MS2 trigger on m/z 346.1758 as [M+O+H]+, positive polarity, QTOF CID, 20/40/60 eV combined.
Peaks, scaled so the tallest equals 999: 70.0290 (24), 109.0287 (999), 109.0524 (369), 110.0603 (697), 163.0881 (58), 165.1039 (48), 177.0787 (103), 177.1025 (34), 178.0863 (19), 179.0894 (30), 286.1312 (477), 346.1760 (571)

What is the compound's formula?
C18H23N3O3
Candidate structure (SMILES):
Cc1ccoc1C(=O)N1CCC(Oc2ccnc(CN(C)C)c2)C1
